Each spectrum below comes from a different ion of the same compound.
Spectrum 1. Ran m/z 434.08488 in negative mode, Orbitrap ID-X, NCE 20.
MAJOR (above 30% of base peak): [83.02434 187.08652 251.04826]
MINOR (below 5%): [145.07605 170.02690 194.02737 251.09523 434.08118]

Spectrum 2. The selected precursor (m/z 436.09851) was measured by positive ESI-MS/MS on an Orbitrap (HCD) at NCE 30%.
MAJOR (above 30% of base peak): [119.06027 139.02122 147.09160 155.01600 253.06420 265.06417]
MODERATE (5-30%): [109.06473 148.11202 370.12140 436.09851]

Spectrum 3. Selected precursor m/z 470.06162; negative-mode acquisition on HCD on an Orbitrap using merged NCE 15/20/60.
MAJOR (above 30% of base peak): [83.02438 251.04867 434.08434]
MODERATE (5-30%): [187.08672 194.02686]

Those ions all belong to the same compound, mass 435.0922 from 434.08488 as [M-H]-; 435.0912 from 436.09851 as [M+H]+; 435.0922 from 470.06162 as [M+Cl]-.
FORMULA: C19H21N3O5S2
NAME: 4-METHYL-N-(2-{3-[(4-METHYLBENZENESULFONYL)METHYL]-1,2,4-OXADIAZOL-5-YL}ETHYL)BENZENE-1-SULFONAMIDE
SMILES: Cc1ccc(S(=O)(=O)Cc2noc(CCNS(=O)(=O)c3ccc(C)cc3)n2)cc1
